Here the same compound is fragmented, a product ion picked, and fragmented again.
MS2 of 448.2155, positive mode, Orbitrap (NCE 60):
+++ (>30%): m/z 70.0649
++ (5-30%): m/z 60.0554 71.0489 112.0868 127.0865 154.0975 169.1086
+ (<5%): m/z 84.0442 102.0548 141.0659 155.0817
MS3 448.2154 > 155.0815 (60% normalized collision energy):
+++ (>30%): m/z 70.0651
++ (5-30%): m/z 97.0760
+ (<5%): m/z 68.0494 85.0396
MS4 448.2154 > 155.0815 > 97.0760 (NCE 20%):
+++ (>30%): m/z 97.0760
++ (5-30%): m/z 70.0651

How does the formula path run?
C16H30N7O8+ -(C9H19N5O6)-> C7H11N2O2+ -(C2H2O2)-> C5H9N2+
How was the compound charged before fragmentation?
[M+H]+
Provide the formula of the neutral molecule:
C16H29N7O8
Elucidated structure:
NC(N)=NCCCC(N)C(=O)NCC(=O)NC(CCC(=O)O)C(=O)NC(CO)C(=O)O
Which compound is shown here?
Arg-gly-glu-ser
